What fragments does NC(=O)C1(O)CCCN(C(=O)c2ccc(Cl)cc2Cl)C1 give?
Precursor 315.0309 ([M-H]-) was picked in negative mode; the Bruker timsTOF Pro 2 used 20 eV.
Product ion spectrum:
190.018 3
233.045 3
234.031 22
251.057 5
251.998 36
269.028 4
279.053 6
315.030 100
CCS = 178.4
